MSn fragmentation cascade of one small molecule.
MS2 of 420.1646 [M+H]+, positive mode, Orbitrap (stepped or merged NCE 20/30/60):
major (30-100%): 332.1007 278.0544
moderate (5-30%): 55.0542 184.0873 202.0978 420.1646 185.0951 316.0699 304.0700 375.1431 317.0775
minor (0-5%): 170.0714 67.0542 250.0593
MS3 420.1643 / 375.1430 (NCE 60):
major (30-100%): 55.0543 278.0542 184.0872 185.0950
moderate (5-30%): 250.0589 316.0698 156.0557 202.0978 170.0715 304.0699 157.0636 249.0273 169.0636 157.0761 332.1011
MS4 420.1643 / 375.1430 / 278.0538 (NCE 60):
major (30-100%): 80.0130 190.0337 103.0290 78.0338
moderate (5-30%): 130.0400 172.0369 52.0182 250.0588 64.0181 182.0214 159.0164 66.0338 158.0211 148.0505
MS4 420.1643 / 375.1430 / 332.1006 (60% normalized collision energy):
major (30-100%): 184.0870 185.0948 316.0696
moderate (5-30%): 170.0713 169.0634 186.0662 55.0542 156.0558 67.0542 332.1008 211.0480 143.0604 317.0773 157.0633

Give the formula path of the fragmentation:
C20H21F3N5O2+, minus CH3NO gives C19H18F3N4O+, minus C6H11N gives C13H7F3N3O+
C20H21F3N5O2+, minus CH3NO gives C19H18F3N4O+, minus C2H5N gives C17H13F3N3O+
Formula: C20H20F3N5O2
Smiles: CC(NCc1nc2ccc(Oc3cc(F)c(F)c(F)c3)nc2n1C1CCC1)C(N)=O
